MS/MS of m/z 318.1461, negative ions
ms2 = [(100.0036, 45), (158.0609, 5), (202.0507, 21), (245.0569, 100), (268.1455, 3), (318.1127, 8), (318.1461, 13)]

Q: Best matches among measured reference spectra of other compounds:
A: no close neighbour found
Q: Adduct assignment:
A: [M-H]-
Q: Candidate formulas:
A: C16H21N3O4 (+0.5 ppm), C9H21N9O2S (-1.6 ppm), C9H18F5N7 (-3.2 ppm), C11H22ClN7O2 (+3.2 ppm); 17 CHNOPSFCl formulas within 5 ppm
Q: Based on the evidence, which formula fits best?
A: C16H21N3O4
Q: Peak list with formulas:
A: 245.0569 C12H9N2O4-, 202.0507 C11H8NO3-, 100.0036 C3H2NO3-
Q: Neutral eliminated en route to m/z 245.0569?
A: C4H11N
Q: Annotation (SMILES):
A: CC(C)N(C)C(=O)NC(Cc1c[nH]c2ccc(O)cc12)C(=O)O
Q: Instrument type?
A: Orbitrap ID-X
Q: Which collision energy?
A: 20% (normalized)
